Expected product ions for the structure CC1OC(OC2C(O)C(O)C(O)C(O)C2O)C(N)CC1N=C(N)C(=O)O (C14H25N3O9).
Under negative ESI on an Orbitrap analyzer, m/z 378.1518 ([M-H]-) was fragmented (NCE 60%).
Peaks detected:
# Large (over 30%)
161.0445,125.0235,110.0603,101.0236,99.0080,97.0287,87.0079,85.0287,83.0130,73.0288,71.0131,69.0339,59.0132 [C2H3O2-],57.0339
# Medium (5 to 30%)
154.0974,92.0497,55.0183 [C3H3O-],44.9976 [CHO2-],43.0184 [C2H3O-],41.0027 [C2HO-]
